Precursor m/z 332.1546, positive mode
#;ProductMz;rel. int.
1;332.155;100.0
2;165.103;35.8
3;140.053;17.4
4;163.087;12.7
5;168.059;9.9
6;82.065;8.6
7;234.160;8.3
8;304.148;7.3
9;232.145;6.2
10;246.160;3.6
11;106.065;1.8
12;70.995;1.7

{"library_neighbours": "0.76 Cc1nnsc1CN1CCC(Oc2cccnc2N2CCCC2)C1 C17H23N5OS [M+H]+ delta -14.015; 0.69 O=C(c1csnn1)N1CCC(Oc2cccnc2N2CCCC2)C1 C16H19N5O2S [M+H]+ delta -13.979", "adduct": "[M+H]+", "formula": "C16H21N5OS", "fragments": "168.059 C7H10N3S+; 165.103 C9H13N2O+; 163.087 C9H11N2O+", "smiles": "c1cnc(N2CCCC2)c(OC2CCN(Cc3csnn3)C2)c1", "instrument": "Bruker timsTOF Pro 2", "collision_energy": "20 eV", "ccs": "167.9"}
